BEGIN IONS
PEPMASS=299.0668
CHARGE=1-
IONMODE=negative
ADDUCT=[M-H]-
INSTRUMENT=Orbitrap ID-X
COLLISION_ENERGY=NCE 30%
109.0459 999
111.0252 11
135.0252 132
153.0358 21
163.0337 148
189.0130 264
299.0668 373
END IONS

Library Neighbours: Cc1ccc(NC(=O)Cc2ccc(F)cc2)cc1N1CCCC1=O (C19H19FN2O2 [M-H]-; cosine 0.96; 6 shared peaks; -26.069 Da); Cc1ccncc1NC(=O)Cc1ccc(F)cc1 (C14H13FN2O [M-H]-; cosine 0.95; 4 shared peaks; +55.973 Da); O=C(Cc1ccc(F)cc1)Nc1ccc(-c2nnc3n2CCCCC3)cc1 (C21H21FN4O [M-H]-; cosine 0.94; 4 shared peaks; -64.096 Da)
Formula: C16H13FN2OS
Fragments: 189.0130 C9H5N2OS-; 163.0337 C8H7N2S-; 135.0252 C8H4FO-; 109.0459 C7H6F-
Smiles: Cc1nc2ccc(NC(=O)Cc3ccc(F)cc3)cc2s1
